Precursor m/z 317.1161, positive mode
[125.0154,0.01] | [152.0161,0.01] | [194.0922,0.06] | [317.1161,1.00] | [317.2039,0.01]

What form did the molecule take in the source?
[M+H]+
Which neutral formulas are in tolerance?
C15H17N4O2P (-0.3 ppm), C16H17ClN4O (-0.8 ppm), C9H16F4N6S (-1.6 ppm), C10H18F2N2O7 (+1.9 ppm), C15H21ClO5 (+3.4 ppm); 30 CHNOPSFCl formulas within 5 ppm
State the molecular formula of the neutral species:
C16H17ClN4O
Translate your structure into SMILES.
O=C(NCc1ccccc1Cl)c1ccc(N2CCCC2)nn1
Instrument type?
Orbitrap ID-X
Collision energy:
NCE 20%
